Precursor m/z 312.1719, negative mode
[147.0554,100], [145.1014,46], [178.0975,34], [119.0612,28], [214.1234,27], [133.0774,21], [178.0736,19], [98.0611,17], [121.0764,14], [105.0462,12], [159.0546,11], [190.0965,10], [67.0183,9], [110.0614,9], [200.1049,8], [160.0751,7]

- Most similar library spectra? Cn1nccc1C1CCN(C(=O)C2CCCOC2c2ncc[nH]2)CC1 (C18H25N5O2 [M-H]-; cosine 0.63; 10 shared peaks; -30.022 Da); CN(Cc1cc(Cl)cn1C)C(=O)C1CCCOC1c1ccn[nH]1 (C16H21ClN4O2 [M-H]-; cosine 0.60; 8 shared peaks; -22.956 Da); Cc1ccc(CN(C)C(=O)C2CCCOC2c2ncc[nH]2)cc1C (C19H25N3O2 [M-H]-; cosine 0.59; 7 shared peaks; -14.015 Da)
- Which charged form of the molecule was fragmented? [M-H]-
- Uncharged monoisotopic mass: 313.1790
- Which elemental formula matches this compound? C18H23N3O2
- Which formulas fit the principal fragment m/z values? 178.0975 C9H12N3O-, 147.0554 C8H7N2O-, 119.0612 C7H7N2-
- Enter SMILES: Cc1ccccc1CN(C)C(=O)C1CCCOC1c1ncc[nH]1
- Which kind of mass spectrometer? Bruker timsTOF Pro 2
- Which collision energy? 40 eV
- Collision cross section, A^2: 176.5
